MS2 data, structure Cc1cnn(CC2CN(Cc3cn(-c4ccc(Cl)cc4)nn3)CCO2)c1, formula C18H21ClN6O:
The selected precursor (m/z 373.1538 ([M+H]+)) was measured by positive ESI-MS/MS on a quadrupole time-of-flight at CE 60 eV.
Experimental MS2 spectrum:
high (above 30% of base peak) | 95.0607 [C5H7N2+] / 101.0391 / 102.0464 / 111.0001 [C6H4Cl+] / 112.0762 [C6H10NO+] / 121.0765 [C7H9N2+] / 128.0499 / 129.0566 / 139.0870 [C7H11N2O+] / 164.0265
mid (5-30%) | 75.0236 [C6H3+] / 77.0392 [C6H5+] / 80.0501 [C5H6N+] / 82.0659 [C5H8N+] / 83.0608 [C4H7N2+] / 94.0656 [C6H8N+] / 109.0766 [C6H9N2+] / 130.0646 / 131.0728 / 138.0113
Collision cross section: 191.3
